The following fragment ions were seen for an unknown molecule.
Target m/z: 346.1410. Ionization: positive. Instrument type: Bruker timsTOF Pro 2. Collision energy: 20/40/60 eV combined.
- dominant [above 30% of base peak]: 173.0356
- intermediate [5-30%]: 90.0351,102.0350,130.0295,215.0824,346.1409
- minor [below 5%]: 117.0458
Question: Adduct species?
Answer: [M+H]+
Question: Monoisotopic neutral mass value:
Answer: 345.1325
Question: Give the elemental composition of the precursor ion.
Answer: C17H20N3O5+
Question: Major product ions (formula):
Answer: 215.0824 C12H11N2O2+; 173.0356 C9H5N2O2+; 130.0295 C8H4NO+; 102.0350 C7H4N+; 90.0351 C6H4N+
Question: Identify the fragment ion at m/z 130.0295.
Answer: C8H4NO+
Question: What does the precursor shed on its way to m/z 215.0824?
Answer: C5H9NO3
Question: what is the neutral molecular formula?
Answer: C17H19N3O5
Question: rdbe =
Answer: 10
Question: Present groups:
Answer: carboxylic acid; amide; benzene ring; morpholine
Question: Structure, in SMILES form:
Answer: CC(C)c1noc(-c2ccccc2C(=O)N2CCOC(C(=O)O)C2)n1
Question: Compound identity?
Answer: 4-{2-[3-(propan-2-yl)-1,2,4-oxadiazol-5-yl]benzoyl}morpholine-2-carboxylic acid
